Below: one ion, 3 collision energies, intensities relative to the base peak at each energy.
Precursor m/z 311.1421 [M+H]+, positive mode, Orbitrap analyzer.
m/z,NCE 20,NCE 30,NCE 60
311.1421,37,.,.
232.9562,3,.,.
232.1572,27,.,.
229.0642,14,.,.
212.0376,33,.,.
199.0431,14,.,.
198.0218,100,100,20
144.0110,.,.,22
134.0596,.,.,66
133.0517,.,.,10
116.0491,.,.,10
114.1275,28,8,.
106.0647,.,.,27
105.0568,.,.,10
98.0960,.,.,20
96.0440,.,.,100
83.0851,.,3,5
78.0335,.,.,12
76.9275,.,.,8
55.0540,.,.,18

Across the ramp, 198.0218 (C8H8NO3S+) is the base peak at the low end and 96.0440 (C5H6NO+) at the high end.
Assigned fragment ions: 229.0642 C9H13N2O3S+; 212.0376 C9H10NO3S+; 199.0431 C9H11O3S+; 198.0218 C8H8NO3S+; 144.0110 C5H6NO2S+; 114.1275 C7H16N+; 106.0647 C7H8N+; 98.0960 C6H12N+
Give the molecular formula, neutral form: C15H22N2O3S
Inferred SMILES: CC(C(=O)N(C)C1CCCCC1)S(=O)(=O)c1ccccn1
